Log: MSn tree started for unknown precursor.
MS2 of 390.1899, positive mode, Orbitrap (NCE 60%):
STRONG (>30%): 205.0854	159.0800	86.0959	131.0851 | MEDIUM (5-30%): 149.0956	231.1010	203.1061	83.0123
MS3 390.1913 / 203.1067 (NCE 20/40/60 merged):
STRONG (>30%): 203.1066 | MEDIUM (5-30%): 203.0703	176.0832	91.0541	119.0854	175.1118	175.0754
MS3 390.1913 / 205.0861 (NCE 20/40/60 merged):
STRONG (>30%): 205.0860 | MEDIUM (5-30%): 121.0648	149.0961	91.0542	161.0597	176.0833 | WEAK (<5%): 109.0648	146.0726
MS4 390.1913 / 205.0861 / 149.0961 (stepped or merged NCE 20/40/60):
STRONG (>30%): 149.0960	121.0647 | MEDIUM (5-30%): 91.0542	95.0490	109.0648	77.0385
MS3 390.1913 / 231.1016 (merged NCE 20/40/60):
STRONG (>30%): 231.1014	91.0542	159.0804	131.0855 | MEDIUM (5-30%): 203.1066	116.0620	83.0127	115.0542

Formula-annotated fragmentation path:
C21H28NO6+, minus C8H13NO4 gives C13H15O2+
C21H28NO6+, minus C9H15NO3 gives C12H13O3+, minus C2O2 gives C10H13O+
C21H28NO6+, minus C7H13NO3 gives C14H15O3+
1. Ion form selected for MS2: [M+H]+
2. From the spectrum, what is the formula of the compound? C21H27NO6
3. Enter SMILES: Cc1c(C)c2ccc(OC(C)C(=O)NC(CC(C)C)C(=O)O)c(C)c2oc1=O
